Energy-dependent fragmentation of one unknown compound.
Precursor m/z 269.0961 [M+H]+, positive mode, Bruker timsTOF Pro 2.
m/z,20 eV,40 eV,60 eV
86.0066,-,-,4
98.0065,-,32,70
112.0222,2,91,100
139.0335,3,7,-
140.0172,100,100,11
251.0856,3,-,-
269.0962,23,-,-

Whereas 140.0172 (C6H6NOS+) is the most intense fragment under gentle conditions, 112.0222 (C5H6NS+) prevails under harsh ones.
fragments: 140.0172 C6H6NOS+, 112.0222 C5H6NS+, 98.0065 C4H4NS+
formula: C12H16N2O3S
smiles: O=C(CCc1nccs1)NC1CCC(C(=O)O)C1
